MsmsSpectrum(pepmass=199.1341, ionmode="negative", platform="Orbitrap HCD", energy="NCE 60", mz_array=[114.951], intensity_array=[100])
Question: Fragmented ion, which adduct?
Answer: [M-H]-
Question: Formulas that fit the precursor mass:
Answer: C11H20O3 (+0.7 ppm)
Question: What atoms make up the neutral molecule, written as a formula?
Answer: C11H20O3
